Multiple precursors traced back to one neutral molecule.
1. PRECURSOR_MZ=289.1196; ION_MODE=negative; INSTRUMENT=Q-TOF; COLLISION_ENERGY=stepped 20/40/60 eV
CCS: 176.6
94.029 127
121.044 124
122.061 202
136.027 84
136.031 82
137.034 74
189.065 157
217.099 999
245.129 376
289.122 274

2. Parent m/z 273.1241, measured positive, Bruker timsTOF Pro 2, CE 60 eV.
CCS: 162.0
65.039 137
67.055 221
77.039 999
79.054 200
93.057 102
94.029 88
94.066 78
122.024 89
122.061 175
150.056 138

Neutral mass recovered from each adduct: 290.1269 from 289.1196 as [M-H]-, 290.1274 from 273.1241 as [M+H-H2O]+.
- Give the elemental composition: C15H18N2O4
- Annotate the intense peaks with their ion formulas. from the [M-H]- precursor, 245.129 C14H17N2O2-, 217.099 C12H13N2O2-, 189.065 C10H9N2O2-, 122.061 C7H8NO-, 94.029 C5H4NO-
- Compound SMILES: o1cc(C(=O)NC2CC2C2CC2C(=O)O)nc1C1CCC1
